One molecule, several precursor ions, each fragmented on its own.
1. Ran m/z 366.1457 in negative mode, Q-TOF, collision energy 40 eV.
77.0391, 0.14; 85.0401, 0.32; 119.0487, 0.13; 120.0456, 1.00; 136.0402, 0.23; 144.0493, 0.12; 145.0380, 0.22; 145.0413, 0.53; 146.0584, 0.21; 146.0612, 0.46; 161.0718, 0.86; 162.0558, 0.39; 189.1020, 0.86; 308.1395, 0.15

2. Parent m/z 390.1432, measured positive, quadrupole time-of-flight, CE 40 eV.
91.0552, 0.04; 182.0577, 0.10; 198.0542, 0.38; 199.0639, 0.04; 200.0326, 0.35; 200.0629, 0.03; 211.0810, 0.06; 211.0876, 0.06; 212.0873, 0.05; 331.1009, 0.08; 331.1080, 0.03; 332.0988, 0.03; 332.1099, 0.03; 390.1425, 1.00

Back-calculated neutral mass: 367.1530 from 366.1457 as [M-H]-; 367.1540 from 390.1432 as [M+Na]+.
FORMULA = C20H21N3O4
FRAGMENTS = from the [M-H]- precursor, 162.0558 C9H8NO2-, 161.0718 C9H9N2O-, 146.0612 C9H8NO-, 145.0413 C8H5N2O-, 120.0456 C7H6NO-
SMILES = C1CN(C(=O)c2ccccc2OCC(N)=O)CCN1C(=O)c1ccccc1
